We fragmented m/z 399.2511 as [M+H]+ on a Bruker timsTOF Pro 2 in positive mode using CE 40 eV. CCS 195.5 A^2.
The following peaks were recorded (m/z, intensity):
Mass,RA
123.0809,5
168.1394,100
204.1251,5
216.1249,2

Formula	C21H30N6O2
Smiles	Cc1cc(C)nc(-n2nc(C)cc2NC(=O)CN2CCCC3(CCOCC3)C2)n1
